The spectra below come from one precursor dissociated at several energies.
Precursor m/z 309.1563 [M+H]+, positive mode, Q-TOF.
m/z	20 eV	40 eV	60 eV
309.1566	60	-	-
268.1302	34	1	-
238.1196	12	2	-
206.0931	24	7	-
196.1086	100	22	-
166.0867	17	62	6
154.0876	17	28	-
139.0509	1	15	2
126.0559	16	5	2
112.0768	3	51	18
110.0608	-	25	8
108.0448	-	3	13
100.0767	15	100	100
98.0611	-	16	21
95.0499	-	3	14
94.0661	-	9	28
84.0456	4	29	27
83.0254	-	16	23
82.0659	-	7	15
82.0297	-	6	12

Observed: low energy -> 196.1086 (C9H14N3O2+) base peak; high energy -> 100.0767 (C5H10NO+) base peak.
formula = C14H20N4O4
smiles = CC(=O)N1CC(C(=O)N2CCOC(C)C2c2nc(C)no2)C1
